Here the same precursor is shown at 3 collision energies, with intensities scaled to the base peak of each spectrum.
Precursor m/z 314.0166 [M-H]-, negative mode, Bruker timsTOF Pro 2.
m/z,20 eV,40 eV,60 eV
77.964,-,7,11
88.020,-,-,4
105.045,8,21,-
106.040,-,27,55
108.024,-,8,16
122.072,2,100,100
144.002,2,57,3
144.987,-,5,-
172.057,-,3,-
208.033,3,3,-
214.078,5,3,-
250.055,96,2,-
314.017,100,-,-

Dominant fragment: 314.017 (C12H10ClFN3O2S-) at low energy, 122.072 (C6H8N3-) at high energy.
{"fragments": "122.072 C6H8N3-, 106.040 C5H4N3-, 105.045 C6H5N2-, 77.964 NO2S-", "formula": "C12H11ClFN3O2S", "smiles": "Cc1cc(C)nc(NS(=O)(=O)c2cc(F)ccc2Cl)n1"}
